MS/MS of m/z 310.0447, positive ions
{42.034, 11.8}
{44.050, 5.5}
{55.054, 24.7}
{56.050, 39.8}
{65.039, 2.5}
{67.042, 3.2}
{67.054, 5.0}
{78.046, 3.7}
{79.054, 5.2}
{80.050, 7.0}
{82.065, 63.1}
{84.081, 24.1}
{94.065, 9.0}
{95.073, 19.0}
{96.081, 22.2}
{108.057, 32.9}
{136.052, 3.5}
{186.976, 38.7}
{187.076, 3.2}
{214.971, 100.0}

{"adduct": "[M+H]+", "neutral_mass": "309.0364", "formula": "C14H16BrNO2", "groups": "methoxy, secondary amine, benzene ring, piperidine, furan, aryl bromide", "name": "Brofaromine", "smiles": "COc1cc(Br)c2oc(C3CCNCC3)cc2c1", "instrument": "Orbitrap ID-X", "collision_energy": "NCE 60"}
